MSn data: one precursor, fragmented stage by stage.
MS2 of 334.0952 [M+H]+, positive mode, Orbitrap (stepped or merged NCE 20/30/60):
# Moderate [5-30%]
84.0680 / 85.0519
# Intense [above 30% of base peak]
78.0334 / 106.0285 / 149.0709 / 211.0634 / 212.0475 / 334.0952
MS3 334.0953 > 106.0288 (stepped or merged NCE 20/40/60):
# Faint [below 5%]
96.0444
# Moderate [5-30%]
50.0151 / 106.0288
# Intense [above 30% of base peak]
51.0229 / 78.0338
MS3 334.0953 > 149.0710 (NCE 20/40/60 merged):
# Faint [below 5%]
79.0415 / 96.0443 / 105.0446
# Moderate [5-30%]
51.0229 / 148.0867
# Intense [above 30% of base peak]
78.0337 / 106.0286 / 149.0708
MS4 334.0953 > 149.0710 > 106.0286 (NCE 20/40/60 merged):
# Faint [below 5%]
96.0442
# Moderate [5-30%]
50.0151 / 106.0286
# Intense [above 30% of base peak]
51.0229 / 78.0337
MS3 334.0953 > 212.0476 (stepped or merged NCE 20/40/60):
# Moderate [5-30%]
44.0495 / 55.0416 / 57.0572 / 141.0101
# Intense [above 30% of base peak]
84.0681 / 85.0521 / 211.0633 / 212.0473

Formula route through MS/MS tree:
C16H17ClN3O3+ -(C10H13ClN2O2)-> C6H4NO+
C16H17ClN3O3+ -(C8H8ClNO2)-> C8H9N2O+ -(C2H5N)-> C6H4NO+
C16H17ClN3O3+ -(C6H6N2O)-> C10H11ClNO2+
1. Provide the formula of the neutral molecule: C16H16ClN3O3
2. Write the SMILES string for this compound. O=C(COc1ccccc1Cl)NCCNC(=O)c1cccnc1
